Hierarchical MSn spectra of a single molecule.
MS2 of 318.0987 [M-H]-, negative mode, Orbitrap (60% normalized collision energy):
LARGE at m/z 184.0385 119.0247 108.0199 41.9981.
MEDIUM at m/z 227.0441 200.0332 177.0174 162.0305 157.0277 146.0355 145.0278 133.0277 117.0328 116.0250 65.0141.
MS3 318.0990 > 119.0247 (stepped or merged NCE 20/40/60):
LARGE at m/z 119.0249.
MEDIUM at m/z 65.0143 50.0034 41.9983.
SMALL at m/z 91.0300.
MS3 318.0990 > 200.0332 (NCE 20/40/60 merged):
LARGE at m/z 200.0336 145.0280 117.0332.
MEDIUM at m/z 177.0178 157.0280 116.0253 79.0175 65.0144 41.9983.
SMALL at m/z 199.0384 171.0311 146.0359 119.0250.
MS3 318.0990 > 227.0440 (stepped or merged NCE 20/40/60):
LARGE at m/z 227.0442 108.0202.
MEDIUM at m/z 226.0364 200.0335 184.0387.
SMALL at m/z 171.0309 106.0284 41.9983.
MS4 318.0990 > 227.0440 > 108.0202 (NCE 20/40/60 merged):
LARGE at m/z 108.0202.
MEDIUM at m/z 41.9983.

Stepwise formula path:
C17H12N5O2- -(C7H7)-> C10H5N5O2-
Anyone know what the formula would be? C17H13N5O2
Q: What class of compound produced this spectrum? Organooxygen compounds / Ethers
Resolved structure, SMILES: O=c1nc(Oc2cnn(Cc3ccccc3)c2)[nH]c2cnccc12
